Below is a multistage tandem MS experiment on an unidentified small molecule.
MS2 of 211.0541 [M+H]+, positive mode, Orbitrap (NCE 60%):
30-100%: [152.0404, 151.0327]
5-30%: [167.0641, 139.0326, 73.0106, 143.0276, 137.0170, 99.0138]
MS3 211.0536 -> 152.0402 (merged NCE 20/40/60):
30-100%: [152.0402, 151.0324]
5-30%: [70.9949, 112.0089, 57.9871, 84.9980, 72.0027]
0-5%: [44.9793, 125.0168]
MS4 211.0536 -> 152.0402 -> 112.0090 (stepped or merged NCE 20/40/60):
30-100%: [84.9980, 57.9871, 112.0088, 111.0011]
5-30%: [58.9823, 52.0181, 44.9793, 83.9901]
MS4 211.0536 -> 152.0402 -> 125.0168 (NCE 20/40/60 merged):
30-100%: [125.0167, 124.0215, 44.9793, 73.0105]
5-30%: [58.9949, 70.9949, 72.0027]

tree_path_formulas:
C9H11N2O2S+ -(C2H3O2)-> C7H8N2S+ -(C3H4)-> C4H4N2S+
C9H11N2O2S+ -(C2H3O2)-> C7H8N2S+ -(C2H3)-> C5H5N2S+
FORMULA	C9H10N2O2S
SMILES	CCc1nc2sc(C)cn2c1C(=O)O
NAME	6-Ethyl-2-methylimidazo[2,1-b]thiazole-5-carboxylic acid
